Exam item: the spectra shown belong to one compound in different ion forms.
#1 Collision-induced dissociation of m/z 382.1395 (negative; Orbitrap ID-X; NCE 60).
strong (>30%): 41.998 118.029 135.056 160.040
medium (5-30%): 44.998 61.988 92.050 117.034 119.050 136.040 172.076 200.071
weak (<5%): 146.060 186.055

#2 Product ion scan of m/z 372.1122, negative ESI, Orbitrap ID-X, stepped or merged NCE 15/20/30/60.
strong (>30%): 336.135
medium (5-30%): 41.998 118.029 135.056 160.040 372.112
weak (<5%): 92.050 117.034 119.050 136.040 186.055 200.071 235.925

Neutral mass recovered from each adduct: 337.1413 from 382.1395 as [M+HCOO]-, 337.1428 from 372.1122 as [M+Cl]-.
{"formula": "C19H19N3O3", "fragments": "from the [M+HCOO]- precursor, 200.071 C12H10NO2-, 160.040 C9H6NO2-, 135.056 C7H7N2O-, 118.029 C7H4NO-, 41.998 CNO-", "smiles": "n1cc(C(=O)NCCCNc2cc(=O)oc3ccccc23)ccc1C", "name": "6-methyl-N-{3-[(2-oxo-2H-chromen-4-yl)amino]propyl}nicotinamide"}
